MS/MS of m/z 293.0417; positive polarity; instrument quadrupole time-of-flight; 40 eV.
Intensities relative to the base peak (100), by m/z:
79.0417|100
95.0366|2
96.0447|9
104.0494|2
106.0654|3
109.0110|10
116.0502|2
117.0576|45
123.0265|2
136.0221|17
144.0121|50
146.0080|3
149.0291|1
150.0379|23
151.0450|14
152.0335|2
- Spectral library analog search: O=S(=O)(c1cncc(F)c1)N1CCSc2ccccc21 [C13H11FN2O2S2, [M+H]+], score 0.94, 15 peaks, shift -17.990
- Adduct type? [M+H]+
- Neutral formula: C13H12N2O2S2
- Which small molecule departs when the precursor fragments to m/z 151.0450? C5H4NO2S
- In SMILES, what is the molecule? O=S(=O)(c1cccnc1)N1CCSc2ccccc21
